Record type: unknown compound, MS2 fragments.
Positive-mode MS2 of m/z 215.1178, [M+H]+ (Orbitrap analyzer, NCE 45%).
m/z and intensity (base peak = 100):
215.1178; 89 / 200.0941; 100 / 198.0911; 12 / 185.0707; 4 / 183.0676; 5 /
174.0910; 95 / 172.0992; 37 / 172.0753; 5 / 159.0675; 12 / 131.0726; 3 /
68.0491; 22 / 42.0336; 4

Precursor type [M+H]+; M(neutral) = 215.1178 - 1.0073 = 214.1105 Da.
Within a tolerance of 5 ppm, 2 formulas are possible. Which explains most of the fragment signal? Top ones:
C13H14N2O -0.4 ppm, 100%
C5H16ClFN6 -1.8 ppm, 42%
For C13H14N2O, m/z 174.0910 corresponds to C11H12NO+; C5H16ClFN6 offers no such fragment.
Record: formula C13H14N2O; mass accuracy -0.4 ppm; RDBE 8; chosen by fragment support.
Reading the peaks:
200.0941 C12H12N2O+, loss of a methyl radical (CH3)
198.0911 C13H12NO+, loss of ammonia (H3N)
174.0910 C11H12NO+, loss of acetonitrile (C2H3N)
172.0992 C11H12N2+, loss of C2H3O
68.0491 C4H6N+, loss of C9H9NO
Fragment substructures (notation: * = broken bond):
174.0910 *CCc1c(*)[nH]c2cc(OC)ccc12
68.0491 *CCN=C(*)C
Biosynthetic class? Alkaloids / Tryptophan alkaloids / Carboline alkaloids
Best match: harmaline (C13H14N2O), SMILES C1Cc2c([nH]c3cc(OC)ccc23)C(C)=N1
